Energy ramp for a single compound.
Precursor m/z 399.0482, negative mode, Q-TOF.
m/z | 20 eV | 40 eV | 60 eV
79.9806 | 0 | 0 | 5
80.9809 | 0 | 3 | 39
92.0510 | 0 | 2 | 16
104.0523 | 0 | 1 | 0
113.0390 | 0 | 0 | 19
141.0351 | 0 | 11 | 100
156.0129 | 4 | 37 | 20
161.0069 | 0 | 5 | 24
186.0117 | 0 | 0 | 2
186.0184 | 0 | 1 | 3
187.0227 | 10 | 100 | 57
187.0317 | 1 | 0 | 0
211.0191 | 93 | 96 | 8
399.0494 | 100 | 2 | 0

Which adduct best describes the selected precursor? [M-H]-
Determine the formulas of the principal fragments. 187.0227 C11H7OS-, 156.0129 C6H6NO2S-, 80.9809 C4HS-
Elemental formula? C19H16N2O4S2
Top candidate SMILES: NS(=O)(=O)c1ccc(CNC(=O)c2cc3c(s2)-c2ccccc2OC3)cc1
